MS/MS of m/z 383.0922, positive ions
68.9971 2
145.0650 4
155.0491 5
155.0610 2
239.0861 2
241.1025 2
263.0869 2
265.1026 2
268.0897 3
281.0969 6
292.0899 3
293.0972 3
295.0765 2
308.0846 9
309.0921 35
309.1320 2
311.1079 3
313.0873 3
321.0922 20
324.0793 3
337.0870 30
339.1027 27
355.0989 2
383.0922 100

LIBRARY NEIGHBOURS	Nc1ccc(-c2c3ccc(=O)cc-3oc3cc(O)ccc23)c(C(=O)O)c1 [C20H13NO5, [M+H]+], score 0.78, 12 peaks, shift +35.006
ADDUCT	[M+H]+
FORMULA	C24H14O5
CLASS	Organoheterocyclic compounds > Benzopyrans > 1-benzopyrans
GROUPS	lactone, phenol, benzene ring
NAME	Resorcinolnaphthalein
SMILES	O=C1OC2(c3ccc(O)cc3Oc3cc(O)ccc32)c2cccc3cccc1c23
INSTRUMENT	Orbitrap ID-X
COLLISION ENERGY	merged NCE 20/60
